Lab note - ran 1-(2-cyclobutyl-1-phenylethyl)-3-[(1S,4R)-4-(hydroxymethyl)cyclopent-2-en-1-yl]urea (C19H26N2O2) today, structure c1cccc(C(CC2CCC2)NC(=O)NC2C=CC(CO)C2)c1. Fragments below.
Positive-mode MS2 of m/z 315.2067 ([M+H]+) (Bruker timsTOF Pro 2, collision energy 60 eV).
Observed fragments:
77.0397 | 129 C6H5+
79.0555 | 137 C6H7+
91.0555 | 999 C7H7+
115.0551 | 52 C9H7+
117.0706 | 95 C9H9+
